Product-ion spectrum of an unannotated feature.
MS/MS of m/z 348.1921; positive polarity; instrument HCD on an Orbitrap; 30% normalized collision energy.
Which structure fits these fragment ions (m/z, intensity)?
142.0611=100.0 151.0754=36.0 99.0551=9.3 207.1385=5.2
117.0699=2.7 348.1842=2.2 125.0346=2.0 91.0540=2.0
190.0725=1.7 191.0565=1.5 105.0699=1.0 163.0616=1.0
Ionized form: [M+H]+. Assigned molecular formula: C18H25N3O4. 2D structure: CCCCOc1ccc(C(C)NC(=O)c2cc(=O)[nH]n2C)cc1OC.
